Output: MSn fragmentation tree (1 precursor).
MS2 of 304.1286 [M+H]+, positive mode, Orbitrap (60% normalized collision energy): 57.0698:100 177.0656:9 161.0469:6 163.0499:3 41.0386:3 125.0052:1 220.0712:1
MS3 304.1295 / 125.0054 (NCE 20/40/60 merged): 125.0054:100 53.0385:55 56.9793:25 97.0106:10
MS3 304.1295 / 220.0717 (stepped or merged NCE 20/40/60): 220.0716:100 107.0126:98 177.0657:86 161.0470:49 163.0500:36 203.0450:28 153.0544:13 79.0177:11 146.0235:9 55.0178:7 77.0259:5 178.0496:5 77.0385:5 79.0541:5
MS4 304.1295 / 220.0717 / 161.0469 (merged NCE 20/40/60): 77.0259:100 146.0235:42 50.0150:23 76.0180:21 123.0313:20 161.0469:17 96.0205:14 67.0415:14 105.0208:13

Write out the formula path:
C15H18N3O4+, minus C5H8O gives C10H10N3O3+
1. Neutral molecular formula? C15H17N3O4
2. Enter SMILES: CC(C)(C)C(=O)Nc1nnc(-c2ccc3c(c2)OCCO3)o1
